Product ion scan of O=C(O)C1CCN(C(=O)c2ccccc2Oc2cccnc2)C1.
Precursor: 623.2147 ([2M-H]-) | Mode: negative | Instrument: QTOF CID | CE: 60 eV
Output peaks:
tall [> 30 %]: 213.0669
medium [5–30 %]: 93.0453 / 147.0920 / 311.1029
short [≤ 5 %]: 93.0347 / 146.0628
